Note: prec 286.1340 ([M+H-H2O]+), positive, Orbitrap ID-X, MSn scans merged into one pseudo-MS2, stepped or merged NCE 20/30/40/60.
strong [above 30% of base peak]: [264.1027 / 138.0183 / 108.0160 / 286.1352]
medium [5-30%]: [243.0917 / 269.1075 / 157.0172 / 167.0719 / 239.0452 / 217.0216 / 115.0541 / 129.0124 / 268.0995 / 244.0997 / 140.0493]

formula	C19H17N3O
fragments	269.1075 C19H13N2+; 268.0995 C19H12N2+
smiles	Nc1ccccc1C(=O)Nc1ccc(Nc2ccccc2)cc1
